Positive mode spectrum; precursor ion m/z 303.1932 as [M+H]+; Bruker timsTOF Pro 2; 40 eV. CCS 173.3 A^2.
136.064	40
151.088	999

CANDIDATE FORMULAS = C15H22N6O (+1.4 ppm), C12H23FN6O2 (-2.4 ppm), C13H27N4O2P (-4.1 ppm), C10H22F4N6 (+5.7 ppm), C12H26N6OS (-9.8 ppm); 16 CHNOPSFCl formulas within 10 ppm
FORMULA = C15H22N6O
GROUPS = amide; piperidine; pyrazole
SMILES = CC(C)c1cc(C(=O)N2CCCCC2c2nc[nH]n2)nn1C
NAME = 1-[1-methyl-5-(propan-2-yl)-1H-pyrazole-3-carbonyl]-2-(1H-1,2,4-triazol-3-yl)piperidine
